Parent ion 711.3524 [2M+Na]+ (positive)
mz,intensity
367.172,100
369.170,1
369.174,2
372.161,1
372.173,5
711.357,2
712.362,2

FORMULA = C16H23F3N4O
PRECURSOR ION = C32H46F6N8NaO2+
INSTRUMENT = Bruker timsTOF Pro 2
COLLISION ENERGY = 20 eV
CCS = 262.6
